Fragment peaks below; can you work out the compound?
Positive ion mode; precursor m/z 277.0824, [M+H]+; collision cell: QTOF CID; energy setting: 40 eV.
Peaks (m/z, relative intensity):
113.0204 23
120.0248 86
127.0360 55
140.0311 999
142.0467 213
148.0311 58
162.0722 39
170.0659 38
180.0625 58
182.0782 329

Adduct [M+H]+ -> M = 277.0824 - 1.0073 = 276.0751 Da
The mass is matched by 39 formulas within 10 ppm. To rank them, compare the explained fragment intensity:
C9H8F4N6 +1.7 ppm, 100%
C11H14F2N2O2S +2.6 ppm, 100%
C11H9FN6O2 -7.2 ppm, 100%
C6H17FN4O3S2 +9.1 ppm, 98%
C12H18FO2PS +0.8 ppm, 97%
Explained-intensity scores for C11H14F2N2O2S and C9H8F4N6 are indistinguishable; the molecular formula is C11H14F2N2O2S (+2.6 ppm, RDBE 5).
Here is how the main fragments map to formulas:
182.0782 C10H10F2N+, loss of CH5NO2S
180.0625 C10H8F2N+, loss of CH7NO2S
142.0467 C7H6F2N+, loss of C4H9NO2S
140.0311 C7H4F2N+, loss of C4H11NO2S
120.0248 C7H3FN+, loss of C4H12FNO2S
Observed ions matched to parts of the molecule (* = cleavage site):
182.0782 *C1CCN(c2c(F)cccc2F)C1
180.0625 *C1CCN(c2c(F)cccc2F)C1
Confirmed: CS(=O)(=O)NC1CCN(c2c(F)cccc2F)C1 (C11H14F2N2O2S).
